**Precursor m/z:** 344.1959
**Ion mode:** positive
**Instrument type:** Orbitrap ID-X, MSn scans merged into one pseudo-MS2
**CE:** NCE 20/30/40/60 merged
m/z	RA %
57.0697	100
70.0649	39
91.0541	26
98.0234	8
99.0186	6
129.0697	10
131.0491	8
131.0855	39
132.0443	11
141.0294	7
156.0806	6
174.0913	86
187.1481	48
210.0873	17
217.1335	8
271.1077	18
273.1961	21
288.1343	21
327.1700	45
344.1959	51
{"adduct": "[M+H]+", "neutral_mass": "343.1896", "candidate_formulas": "C13H26N7O2P (+0.2 ppm), C17H27F2N3S (-2.2 ppm), C19H25N3O3 (-2.8 ppm), C10H27FN7O3P (-3.1 ppm); 18 CHNOPSFCl formulas within 5 ppm", "formula": "C19H25N3O3", "precursor_ion": "C19H26N3O3+", "fragments": "187.1481 C14H19+, 174.0913 C11H12NO+, 57.0697 C4H9+", "diagnostic_ions": "91.0541 = benzyl/tropylium, 70.0649 = pyrrolinium (proline/pyrrolidine immonium), 57.0697 = butyl cation", "smiles": "CC(C)(C)c1ccc(C2CCCN2C(=O)CC2NC(=O)NC2=O)cc1"}
